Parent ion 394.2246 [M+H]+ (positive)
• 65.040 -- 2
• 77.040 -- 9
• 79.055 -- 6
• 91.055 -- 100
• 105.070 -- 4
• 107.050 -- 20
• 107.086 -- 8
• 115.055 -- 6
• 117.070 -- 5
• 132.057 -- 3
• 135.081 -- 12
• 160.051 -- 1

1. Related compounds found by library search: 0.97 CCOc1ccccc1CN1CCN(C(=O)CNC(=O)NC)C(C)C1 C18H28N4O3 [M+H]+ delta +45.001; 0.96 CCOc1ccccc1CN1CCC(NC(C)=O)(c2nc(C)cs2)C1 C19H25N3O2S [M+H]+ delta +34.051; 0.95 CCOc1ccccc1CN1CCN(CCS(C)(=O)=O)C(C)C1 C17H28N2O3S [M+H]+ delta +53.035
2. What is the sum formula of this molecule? C22H27N5O2
3. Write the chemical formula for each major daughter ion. 135.081 C9H11O+; 107.086 C8H11+; 107.050 C7H7O+; 91.055 C7H7+; 77.040 C6H5+
4. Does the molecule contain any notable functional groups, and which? amide, tertiary amine, benzene ring, pyridine, piperazine, imidazole
5. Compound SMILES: CCOc1ccccc1CN1CCN(C(=O)c2ccnc3c2ncn3C)C(C)C1
6. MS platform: Bruker timsTOF Pro 2
7. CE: 60 eV
8. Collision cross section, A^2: 189.4
